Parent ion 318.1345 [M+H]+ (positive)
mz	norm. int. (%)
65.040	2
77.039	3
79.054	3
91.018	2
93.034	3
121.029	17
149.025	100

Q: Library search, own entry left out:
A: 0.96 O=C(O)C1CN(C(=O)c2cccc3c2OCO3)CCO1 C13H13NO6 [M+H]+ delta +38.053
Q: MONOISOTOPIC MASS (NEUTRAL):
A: 317.1263
Q: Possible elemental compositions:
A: C17H19NO5 (+2.8 ppm), C15H24FNOS2 (-3.5 ppm), C11H21F2NO7 (-4.4 ppm), C8H18F3N7OS (+8.4 ppm); 40 CHNOPSFCl formulas within 10 ppm
Q: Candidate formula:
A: C17H19NO5
Q: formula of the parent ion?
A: C17H20NO5+
Q: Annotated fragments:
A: 149.025 C8H5O3+, 121.029 C7H5O2+, 77.039 C6H5+
Q: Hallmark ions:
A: 77.039 = phenyl
Q: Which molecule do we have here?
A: 1-(1,3-dioxaindane-4-carbonyl)-octahydro-1H-cyclopenta[b]pyridine-4-carboxylic acid
Q: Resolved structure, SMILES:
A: O=C(O)C1CCN(C(=O)c2cccc3c2OCO3)C2CCCC12
Q: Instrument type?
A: Bruker timsTOF Pro 2
Q: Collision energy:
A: 60 eV
Q: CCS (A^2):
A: 171.0
